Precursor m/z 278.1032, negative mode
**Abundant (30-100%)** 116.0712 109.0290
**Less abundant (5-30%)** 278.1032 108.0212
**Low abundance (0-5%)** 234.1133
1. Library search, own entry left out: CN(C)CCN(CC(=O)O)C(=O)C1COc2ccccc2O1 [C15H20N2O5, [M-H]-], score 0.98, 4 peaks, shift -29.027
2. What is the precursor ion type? [M-H]-
3. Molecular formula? C14H17NO5
4. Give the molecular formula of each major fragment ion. 116.0712 C5H10NO2-, 109.0290 C6H5O2-, 108.0212 C6H4O2-
5. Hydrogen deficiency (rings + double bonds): 7
6. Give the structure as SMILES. CCCN(CC(=O)O)C(=O)C1COc2ccccc2O1
7. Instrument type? Orbitrap ID-X
8. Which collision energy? NCE 15/20/60 merged
